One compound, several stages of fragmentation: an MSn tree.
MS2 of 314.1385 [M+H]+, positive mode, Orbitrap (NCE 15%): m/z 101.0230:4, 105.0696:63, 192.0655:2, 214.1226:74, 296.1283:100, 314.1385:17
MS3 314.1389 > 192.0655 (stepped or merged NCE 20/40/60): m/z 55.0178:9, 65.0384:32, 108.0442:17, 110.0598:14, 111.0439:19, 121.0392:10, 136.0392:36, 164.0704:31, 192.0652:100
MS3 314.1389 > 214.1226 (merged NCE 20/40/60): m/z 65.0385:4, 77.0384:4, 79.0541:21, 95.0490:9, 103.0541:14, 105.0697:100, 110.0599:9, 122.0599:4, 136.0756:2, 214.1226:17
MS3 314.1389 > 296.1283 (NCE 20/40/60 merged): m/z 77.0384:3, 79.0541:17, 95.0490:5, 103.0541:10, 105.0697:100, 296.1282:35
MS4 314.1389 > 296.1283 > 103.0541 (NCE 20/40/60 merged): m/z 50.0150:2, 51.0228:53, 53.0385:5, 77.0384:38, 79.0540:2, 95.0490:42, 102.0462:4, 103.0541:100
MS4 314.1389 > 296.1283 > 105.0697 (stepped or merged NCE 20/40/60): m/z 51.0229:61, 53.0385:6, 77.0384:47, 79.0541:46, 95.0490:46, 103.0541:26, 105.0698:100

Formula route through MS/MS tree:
C18H20NO4+ -(C8H10O)-> C10H10NO3+
C18H20NO4+ -(C4H4O3)-> C14H16NO+
C18H20NO4+ -(H2O)-> C18H18NO3+ -(C10H11NO3)-> C8H7+
C18H20NO4+ -(H2O)-> C18H18NO3+ -(C10H9NO3)-> C8H9+
- Formula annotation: C18H19NO4
- Putative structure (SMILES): O=C(O)CCC(=O)Nc1cccc(OCCc2ccccc2)c1
